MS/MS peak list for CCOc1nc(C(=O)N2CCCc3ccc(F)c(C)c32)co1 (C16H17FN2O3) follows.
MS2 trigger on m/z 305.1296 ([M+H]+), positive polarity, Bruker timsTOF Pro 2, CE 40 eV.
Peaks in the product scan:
84.008 (56, C3H2NO2+), 112.003 (999, C4H2NO3+), 138.072 (316, C8H9FN+), 150.072 (46, C9H9FN+), 164.087 (81, C10H11FN+), 165.095 (98, C10H12FN+), 166.103 (273, C10H13FN+), 177.083 (31), 205.078 (61, C11H10FN2O+), 206.095 (54), 217.077 (23, C12H10FN2O+), 218.086 (59, C12H11FN2O+)
CCS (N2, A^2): 166.1
